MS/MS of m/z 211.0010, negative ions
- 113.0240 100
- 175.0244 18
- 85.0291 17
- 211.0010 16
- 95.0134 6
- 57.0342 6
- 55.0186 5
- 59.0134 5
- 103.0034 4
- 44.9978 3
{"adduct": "[M+Cl]-", "formula": "C6H8O6", "fragments": "175.0244 C6H7O6-; 113.0240 C5H5O3-; 103.0034 C3H3O4-; 95.0134 C5H3O2-; 85.0291 C4H5O2-; 59.0134 C2H3O2-; 57.0342 C3H5O-; 55.0186 C3H3O-", "class": "Organoheterocyclic compounds > Lactones > Gamma butyrolactones", "groups": "lactone; aldehyde; alcohol", "smiles": "O=CC(O)C1OC(=O)C(O)C1O", "name": "D-Glucurono-3,6-lactone", "main_genus": "Homo", "instrument": "Orbitrap ID-X", "collision_energy": "stepped or merged NCE 15/20/60"}
